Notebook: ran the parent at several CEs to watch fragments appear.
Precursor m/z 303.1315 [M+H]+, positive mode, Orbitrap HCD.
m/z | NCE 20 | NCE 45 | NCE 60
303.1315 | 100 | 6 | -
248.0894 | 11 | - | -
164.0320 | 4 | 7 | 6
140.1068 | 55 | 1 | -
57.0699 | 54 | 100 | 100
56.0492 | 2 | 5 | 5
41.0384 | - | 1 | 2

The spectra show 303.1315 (C14H18F3N2O2+) as the strongest signal at low energy, with 57.0699 (C4H9+) taking its place at high energy.
- State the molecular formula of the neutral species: C14H17F3N2O2
- Assigned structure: CC(C)(C)C(=O)N1CC(Oc2ccnc(C(F)(F)F)c2)C1
